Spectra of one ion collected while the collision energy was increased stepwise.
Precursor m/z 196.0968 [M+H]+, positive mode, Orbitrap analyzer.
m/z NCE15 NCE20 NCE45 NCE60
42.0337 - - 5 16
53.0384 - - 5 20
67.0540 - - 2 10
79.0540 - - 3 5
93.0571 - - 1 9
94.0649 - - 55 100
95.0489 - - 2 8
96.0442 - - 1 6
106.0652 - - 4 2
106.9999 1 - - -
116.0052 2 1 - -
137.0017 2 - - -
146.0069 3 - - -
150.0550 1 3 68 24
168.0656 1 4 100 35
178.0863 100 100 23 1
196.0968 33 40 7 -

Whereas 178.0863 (C10H12NO2+) is the most intense fragment under gentle conditions, 94.0649 (C6H8N+) prevails under harsh ones.
1. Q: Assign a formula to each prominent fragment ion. 178.0863 C10H12NO2+; 168.0656 C8H10NO3+; 150.0550 C8H8NO2+; 94.0649 C6H8N+
2. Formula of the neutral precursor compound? C10H13NO3
3. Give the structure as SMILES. Cc1cc(C)n(CC)c(=O)c1C(=O)O
